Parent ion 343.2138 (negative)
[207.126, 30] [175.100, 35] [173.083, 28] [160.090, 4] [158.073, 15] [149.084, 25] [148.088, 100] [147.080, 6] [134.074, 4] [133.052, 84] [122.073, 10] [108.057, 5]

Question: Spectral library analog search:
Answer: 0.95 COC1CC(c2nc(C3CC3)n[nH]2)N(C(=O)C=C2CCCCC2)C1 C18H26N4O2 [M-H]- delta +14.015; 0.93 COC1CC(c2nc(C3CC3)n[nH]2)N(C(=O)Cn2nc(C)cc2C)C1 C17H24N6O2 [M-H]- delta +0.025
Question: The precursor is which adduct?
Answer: [M-H]-
Question: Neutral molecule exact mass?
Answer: 344.2212
Question: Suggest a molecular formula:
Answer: C19H28N4O2
Question: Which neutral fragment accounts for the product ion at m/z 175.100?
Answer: C10H16O2
Question: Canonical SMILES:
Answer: COC1CC(c2nc(C3CC3)n[nH]2)N(C(=O)C=C2CCC(C)CC2)C1
Question: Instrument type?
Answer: Bruker timsTOF Pro 2
Question: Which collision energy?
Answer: 60 eV
Question: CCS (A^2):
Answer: 194.3
